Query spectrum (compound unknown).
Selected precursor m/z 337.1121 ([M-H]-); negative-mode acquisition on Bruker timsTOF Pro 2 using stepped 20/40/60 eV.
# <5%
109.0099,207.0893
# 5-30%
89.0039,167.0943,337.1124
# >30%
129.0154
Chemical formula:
C15H16F2N4O3
Q: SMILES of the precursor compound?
O=C(COc1cc(F)cc(F)c1)N1CCCCC1c1nc(=O)[nH][nH]1
